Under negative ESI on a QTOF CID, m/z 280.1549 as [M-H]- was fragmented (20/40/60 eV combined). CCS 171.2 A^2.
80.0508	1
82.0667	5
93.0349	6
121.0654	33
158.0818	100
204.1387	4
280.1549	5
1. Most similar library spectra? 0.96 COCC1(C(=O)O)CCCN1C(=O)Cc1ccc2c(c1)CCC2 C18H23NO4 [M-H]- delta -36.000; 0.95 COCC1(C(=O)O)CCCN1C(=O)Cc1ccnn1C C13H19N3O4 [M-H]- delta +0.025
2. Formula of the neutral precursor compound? C15H23NO4
3. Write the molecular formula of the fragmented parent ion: C15H22NO4-
4. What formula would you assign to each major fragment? 158.0818 C7H12NO3-; 121.0654 C8H9O-; 93.0349 C6H5O-
5. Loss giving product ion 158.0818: C8H10O
6. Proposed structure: COCC1(C(=O)O)CCCN1C(=O)CC1=CCCCC1
